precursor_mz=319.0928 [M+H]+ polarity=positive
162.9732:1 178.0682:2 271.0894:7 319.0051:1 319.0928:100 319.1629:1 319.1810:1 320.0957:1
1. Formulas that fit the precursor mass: C16H18N2OS2 (-1.7 ppm), C11H18F4N2S2 (+2.4 ppm), C12H18ClF3O4 (+3.0 ppm), C14H9F3N6 (+4.5 ppm); 38 CHNOPSFCl formulas within 5 ppm
2. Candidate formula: C16H18N2OS2
3. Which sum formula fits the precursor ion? C16H19N2OS2+
4. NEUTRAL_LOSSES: CH4S (methanethiol) to 271.0894
5. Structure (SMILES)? CSc1nc2c(c(=O)n1-c1cc(C)cc(C)c1)SC(C)C2
6. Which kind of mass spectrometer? Orbitrap ID-X
7. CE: 20% (normalized)
